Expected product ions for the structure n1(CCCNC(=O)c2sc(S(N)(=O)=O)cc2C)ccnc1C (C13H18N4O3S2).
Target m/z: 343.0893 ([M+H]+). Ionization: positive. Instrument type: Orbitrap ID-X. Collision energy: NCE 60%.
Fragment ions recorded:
**Tall [above 30% of base peak]** 203.978
**Medium [5-30%]** 186.952, 122.990, 83.060
**Short [below 5%]** 168.941, 158.957, 94.995
